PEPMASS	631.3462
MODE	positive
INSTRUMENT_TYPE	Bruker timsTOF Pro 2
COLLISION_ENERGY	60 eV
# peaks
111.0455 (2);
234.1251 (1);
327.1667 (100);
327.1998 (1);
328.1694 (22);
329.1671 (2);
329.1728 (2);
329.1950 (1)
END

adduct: [2M+Na]+
formula: C17H24N2O3
groups: amide, tertiary amine, benzene ring, pyrrolidine
smiles: O=C(CN1CCC(Oc2ccccc2)C1)NCC1CCCO1
